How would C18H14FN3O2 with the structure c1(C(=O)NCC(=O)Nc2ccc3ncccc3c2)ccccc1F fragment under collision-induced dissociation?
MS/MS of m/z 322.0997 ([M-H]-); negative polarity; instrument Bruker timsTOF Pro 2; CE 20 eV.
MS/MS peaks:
+++ (over 30%) at m/z 143.0614 [C9H7N2-] 178.0305 [C9H5FNO2-] 226.0625 [C12H8N3O2-] 322.1002 [C18H13FN3O2-].
++ (5 to 30%) at m/z 132.0452 [C8H6NO-] 258.1040 [C17H12N3-] 302.0940 [C18H12N3O2-].
+ (up to 5%) at m/z 158.0241 [C9H4NO2-] 198.0665 [C11H8N3O-] 284.0836.
